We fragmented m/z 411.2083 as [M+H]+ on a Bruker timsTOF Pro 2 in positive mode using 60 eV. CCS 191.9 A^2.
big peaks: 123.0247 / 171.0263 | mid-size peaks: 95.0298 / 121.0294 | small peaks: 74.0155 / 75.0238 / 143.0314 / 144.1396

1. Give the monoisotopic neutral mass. 410.2017
2. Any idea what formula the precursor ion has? C21H29F2N2O4+
3. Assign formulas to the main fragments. 171.0263 C8H5F2O2+
4. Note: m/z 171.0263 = C8H5F2O2+
5. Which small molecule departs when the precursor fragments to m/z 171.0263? C13H24N2O2
6. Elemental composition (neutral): C21H28F2N2O4
7. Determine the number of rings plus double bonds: 8
8. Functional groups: amide; alcohol; benzene ring; piperidine; pyrrolidine
9. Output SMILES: O=C(C1CCCN1C(=O)c1ccccc1OC(F)F)N1CCC(CCCO)CC1
